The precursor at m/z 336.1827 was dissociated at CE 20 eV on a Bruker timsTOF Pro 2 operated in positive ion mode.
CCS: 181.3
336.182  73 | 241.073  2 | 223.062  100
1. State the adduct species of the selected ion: [M+H]+
2. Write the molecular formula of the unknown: C19H21N5O
3. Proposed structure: CC1CCCN(C(=O)c2cnn3c(-c4cccnc4)ccnc23)CC1
4. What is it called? 4-methyl-1-[7-(pyridin-3-yl)pyrazolo[1,5-a]pyrimidine-3-carbonyl]azepane
